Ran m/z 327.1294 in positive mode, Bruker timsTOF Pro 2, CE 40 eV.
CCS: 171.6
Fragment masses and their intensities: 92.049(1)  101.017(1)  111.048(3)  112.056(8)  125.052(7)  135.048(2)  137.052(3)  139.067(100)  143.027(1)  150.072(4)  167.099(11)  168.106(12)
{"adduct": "[M+H]+", "formula": "C14H19FN4O2S", "smiles": "CCCNc1cccc(F)c1NS(=O)(=O)c1cn(C)c(C)n1", "name": "N-[2-fluoro-6-(propylamino)phenyl]-1,2-dimethyl-1H-imidazole-4-sulfonamide"}
